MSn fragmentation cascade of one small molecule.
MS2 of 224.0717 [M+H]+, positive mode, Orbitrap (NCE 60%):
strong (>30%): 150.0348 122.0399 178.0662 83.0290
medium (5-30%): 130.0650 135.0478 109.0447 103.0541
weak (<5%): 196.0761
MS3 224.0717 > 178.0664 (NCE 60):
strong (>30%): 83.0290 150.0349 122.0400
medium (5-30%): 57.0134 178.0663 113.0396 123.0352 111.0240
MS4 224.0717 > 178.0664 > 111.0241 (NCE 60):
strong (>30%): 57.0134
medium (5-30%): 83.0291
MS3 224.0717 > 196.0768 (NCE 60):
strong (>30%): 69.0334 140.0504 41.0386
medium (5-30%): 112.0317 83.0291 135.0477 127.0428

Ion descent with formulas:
C11H11FNO3+ -(CH2O2)-> C10H9FNO+ -(C4H5N)-> C6H4FO+
C11H11FNO3+ -(CO)-> C10H11FNO2+
formula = C11H10FNO3
smiles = O=C1CCCN1c1ccc(F)c(C(=O)O)c1
